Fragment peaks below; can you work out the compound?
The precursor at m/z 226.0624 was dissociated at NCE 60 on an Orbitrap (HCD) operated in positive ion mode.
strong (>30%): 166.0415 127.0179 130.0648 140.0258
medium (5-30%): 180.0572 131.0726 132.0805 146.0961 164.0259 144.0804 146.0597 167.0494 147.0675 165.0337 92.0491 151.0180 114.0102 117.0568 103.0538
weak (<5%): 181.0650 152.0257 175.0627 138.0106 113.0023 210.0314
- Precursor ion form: [M+H]+
- What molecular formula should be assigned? C11H12ClNO2
- Candidate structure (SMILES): CC1(C)C(C(=O)O)C1c1ccncc1Cl
